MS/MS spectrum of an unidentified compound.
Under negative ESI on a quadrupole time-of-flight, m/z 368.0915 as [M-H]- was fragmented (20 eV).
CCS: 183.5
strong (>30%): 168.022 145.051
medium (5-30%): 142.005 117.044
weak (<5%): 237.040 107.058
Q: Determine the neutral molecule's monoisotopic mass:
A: 369.0993
Q: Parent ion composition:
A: C18H15ClN5O2-
Q: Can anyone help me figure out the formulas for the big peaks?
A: 168.022 C8H7ClNO-; 145.051 C7H5N4-; 142.005 C6H5ClNO-
Q: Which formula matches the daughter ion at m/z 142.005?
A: C6H5ClNO-
Q: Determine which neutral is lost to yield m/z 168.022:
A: C10H8N4O
Q: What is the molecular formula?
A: C18H16ClN5O2
Q: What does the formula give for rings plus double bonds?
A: 13
Q: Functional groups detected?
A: amide; benzene ring; aryl chloride
Q: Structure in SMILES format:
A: CC(C(=O)N1CCOc2c(Cl)cccc21)n1nnc(-c2ccccc2)n1
Q: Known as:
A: 1-(8-chloro-3,4-dihydro-2H-1,4-benzoxazin-4-yl)-2-(5-phenyl-2H-1,2,3,4-tetrazol-2-yl)propan-1-one
